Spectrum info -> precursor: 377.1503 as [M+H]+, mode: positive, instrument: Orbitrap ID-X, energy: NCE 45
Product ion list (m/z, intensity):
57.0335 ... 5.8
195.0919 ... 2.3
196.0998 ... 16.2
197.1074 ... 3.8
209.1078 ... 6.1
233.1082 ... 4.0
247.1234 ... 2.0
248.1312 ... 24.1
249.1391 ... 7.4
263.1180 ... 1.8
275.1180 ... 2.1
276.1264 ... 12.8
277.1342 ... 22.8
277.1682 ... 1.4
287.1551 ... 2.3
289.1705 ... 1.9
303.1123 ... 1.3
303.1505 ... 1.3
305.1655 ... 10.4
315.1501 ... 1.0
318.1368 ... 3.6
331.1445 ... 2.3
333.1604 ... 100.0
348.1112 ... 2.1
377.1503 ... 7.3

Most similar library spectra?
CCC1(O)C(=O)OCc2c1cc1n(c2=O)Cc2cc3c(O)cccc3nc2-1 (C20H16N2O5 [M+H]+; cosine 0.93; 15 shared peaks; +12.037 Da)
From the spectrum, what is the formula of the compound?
C22H20N2O4
Determine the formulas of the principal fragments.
333.1604 C21H21N2O2+; 305.1655 C20H21N2O+; 277.1342 C18H17N2O+; 276.1264 C18H16N2O+; 248.1312 C17H16N2+
Name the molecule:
7-Ethylcamptothecin
Give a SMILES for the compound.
CCc1c2c(nc3ccccc13)-c1cc3c(c(=O)n1C2)COC(=O)C3(O)CC
